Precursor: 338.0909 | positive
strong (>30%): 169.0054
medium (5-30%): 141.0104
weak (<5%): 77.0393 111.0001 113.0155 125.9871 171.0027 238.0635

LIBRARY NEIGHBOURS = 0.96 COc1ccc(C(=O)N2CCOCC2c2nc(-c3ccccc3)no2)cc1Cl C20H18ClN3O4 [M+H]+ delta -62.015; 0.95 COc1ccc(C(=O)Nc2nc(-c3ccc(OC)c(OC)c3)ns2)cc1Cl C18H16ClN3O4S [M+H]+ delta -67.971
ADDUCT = [M+H]+
CANDIDATE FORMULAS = C10H13F2N5O6 (+0.7 ppm), C15H16ClN3O4 (+2.0 ppm), C15H19Cl2F2NO (+7.3 ppm), C12H20ClN3O4S (-8.0 ppm), C12H17ClF5NO2 (-9.4 ppm); 85 CHNOPSFCl formulas within 10 ppm
FORMULA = C15H16ClN3O4
DIAGNOSTIC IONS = 77.0393 = phenyl
SMILES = c1[nH]ncc1OC1COCC1NC(=O)c1ccc(OC)c(Cl)c1
NAME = 3-chloro-4-methoxy-N-[(3S,4S)-4-(1H-pyrazol-4-yloxy)oxolan-3-yl]benzamide
INSTRUMENT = Bruker timsTOF Pro 2
COLLISION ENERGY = 40 eV
CCS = 174.8
